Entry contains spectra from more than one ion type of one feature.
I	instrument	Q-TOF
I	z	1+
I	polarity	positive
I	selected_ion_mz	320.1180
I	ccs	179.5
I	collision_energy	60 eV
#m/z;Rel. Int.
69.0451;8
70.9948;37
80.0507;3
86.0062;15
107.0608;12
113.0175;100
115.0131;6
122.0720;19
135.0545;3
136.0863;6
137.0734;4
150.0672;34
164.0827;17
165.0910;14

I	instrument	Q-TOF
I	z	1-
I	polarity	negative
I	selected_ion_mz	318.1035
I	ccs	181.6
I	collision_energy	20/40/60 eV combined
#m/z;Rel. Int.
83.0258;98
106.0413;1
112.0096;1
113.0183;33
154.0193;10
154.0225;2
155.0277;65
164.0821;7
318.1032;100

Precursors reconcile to 319.1107 from 320.1180 as [M+H]+; 319.1108 from 318.1035 as [M-H]-.
Candidate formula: C14H17N5O2S. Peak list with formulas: from the [M+H]+ precursor, 164.0827 C8H10N3O+; 150.0672 C7H8N3O+; 122.0720 C6H8N3+; 113.0175 C4H5N2S+; 86.0062 C3H4NS+. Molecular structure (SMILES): c1c2c(nn(C)c1=O)CCN(Cc1csc(NC(C)=O)n1)C2.
